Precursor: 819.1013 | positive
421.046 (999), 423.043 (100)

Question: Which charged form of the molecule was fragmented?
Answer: [2M+Na]+
Question: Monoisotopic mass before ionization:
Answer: 398.0558
Question: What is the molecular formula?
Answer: C17H11ClF4N4O
Question: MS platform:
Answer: Bruker timsTOF Pro 2
Question: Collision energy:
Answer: 40 eV
Question: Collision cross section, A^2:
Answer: 271.1
